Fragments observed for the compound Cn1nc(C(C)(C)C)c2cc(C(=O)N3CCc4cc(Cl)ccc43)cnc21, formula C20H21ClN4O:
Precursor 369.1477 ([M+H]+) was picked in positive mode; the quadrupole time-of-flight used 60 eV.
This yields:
(117.0577) 0.11 (C8H7N+) / (134.0723) 0.21 / (158.0717) 0.17 / (160.0874) 0.23 / (162.0671) 0.21 (C8H8N3O+)
(172.0876) 0.20 (C10H10N3+) / (173.0956) 1.00 / (175.1109) 0.13 / (188.0828) 0.49 / (188.1192) 0.16
(189.1268) 0.42 / (202.0982) 0.63 (C11H12N3O+) / (216.1142) 0.20 / (218.1296) 0.26 (C12H16N3O+) / (353.1167) 0.16 (C19H18ClN4O+)
